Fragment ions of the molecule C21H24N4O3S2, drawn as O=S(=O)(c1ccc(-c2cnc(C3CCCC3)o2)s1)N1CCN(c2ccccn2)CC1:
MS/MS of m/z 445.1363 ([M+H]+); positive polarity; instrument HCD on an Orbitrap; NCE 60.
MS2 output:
s (above 30% of base peak): [95.060]
m (5-30%): [107.060	178.032	119.060	121.076	96.044]
w (below 5%): [133.076	135.091	56.049	108.068	162.102	190.068]
